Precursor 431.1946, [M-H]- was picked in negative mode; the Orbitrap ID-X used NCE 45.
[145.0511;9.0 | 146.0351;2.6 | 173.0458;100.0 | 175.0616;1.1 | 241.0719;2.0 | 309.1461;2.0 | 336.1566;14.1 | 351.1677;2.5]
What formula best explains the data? C22H24N8O2
What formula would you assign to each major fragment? 336.1566 C17H18N7O-
Anyone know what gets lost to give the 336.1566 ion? C5H5NO
Which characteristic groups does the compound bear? amide, pyridine, piperazine, furan
Structure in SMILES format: O=C(CCc1nnc2ccc(NCc3ccco3)nn12)N1CCN(c2ccccn2)CC1
